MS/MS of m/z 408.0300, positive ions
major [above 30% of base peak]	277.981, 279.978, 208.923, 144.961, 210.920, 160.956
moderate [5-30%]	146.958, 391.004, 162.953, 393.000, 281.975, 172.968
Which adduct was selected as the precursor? [M+NH4]+
Formula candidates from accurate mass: C13H12Cl2N4O4S (+1.4 ppm), C15H10F3O5PS (+5.9 ppm), C12F6N6O3 (+6.6 ppm), C11H5F3N6O5S (-8.3 ppm); 228 CHNOPSFCl formulas within 10 ppm
Elemental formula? C13H12Cl2N4O4S
What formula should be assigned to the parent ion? C13H16Cl2N5O4S+
Fragment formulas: 391.004 C13H13Cl2N4O4S+, 277.981 C10H10Cl2NO2S+, 208.923 C6H3Cl2O2S+, 144.961 C6H3Cl2+
Best-matching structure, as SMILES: NC(=O)c1noc(C2CCCN2S(=O)(=O)c2c(Cl)cccc2Cl)n1
MS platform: Bruker timsTOF Pro 2
Energy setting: 20/40/60 eV combined
Collision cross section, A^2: 182.0
